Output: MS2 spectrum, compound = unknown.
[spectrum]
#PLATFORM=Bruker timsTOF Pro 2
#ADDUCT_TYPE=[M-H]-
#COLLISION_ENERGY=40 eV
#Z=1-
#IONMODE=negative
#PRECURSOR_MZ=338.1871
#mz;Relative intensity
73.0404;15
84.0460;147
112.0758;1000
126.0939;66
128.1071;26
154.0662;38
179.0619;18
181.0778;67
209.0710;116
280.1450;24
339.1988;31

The [M-H]- assignment implies a neutral mass of 338.1871 + 1.0073 = 339.1944 Da.
My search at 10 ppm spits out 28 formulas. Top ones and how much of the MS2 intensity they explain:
C20H25N3O2 -0.9 ppm, 98%
C12H29N5O4S +1.0 ppm, 90%
C12H27ClFN7O -1.7 ppm, 90%
C15H25F4N3O +3.0 ppm, 90%
C13H22FN9O +3.7 ppm, 97%
Parsimony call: C20H25N3O2 (-0.9 ppm, RDBE 10) beats C13H22FN9O, which covers the fragments equally but needs more heteroatom kinds.
Peak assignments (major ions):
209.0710 C13H9N2O-, loss of C7H15NO
181.0778 C12H9N2-, loss of C8H15NO2
126.0939 C7H12NO-, loss of C13H12N2O
112.0758 C6H10NO-, loss of C14H14N2O
84.0460 C4H6NO-, loss of C16H18N2O
Pretty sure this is CC(C)(O)C1CCCN1C(=O)NCc1cccc(-c2ccccn2)c1 - formula checks out as C20H25N3O2.
